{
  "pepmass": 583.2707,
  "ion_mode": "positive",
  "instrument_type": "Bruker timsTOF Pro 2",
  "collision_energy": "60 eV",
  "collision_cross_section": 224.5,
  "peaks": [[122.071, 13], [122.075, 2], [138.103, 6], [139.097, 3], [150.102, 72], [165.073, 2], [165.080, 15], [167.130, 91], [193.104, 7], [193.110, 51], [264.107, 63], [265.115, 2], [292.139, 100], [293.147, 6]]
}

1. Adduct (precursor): [2M+H]+
2. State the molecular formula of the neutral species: C11H16F3N5O
3. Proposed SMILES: Cn1c(CNC(=O)NCC(F)(F)F)nnc1C1CCC1
